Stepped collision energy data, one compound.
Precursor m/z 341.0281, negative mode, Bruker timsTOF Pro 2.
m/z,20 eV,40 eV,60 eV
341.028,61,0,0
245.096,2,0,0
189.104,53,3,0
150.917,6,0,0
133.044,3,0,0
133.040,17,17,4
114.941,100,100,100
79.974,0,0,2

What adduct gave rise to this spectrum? [M-H]-. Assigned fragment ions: 189.104 C11H13N2O-; 133.040 C7H5N2O-; 114.941 C4ClS-. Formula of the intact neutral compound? C15H16Cl2N2OS. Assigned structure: c1(C(=O)Nc2ccccc2NC(C)(C)C)cc(Cl)sc1Cl.
